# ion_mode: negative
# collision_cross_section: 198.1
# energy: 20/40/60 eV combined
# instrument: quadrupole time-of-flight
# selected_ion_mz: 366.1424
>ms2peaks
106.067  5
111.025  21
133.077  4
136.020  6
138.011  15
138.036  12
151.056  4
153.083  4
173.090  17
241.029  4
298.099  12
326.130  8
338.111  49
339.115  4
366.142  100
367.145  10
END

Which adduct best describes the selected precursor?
[M-H]-
Neutral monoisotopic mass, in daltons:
367.1508
Parent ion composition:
C18H19F3N3O2-
Top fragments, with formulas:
338.111 C16H15F3N3O2-, 173.090 C8H11F2N2-, 111.025 C6H4FO-
m/z 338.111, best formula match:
C16H15F3N3O2-
Formula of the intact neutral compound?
C18H20F3N3O2
Annotation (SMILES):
CC(C)Cn1ncc(C(=O)NC2CCOc3c(F)cccc32)c1C(F)F
